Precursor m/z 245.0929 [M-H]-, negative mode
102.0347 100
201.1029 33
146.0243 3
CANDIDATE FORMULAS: C13H14N2O3 (-1.1 ppm), C10H18ClF3O (+1.4 ppm), C9H18F3O2P (+2.1 ppm), C8H15ClN6O (+2.4 ppm), C7H15N6O2P (+3.1 ppm); 9 CHNOPSFCl formulas within 5 ppm
FORMULA: C13H14N2O3
GROUPS: carboxylic acid; benzene ring
SMILES: CC(C)Cn1nc(C(=O)O)c2ccccc2c1=O
INSTRUMENT: Orbitrap ID-X, MSn scans merged into one pseudo-MS2
COLLISION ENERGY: NCE 15/20/40/60 merged
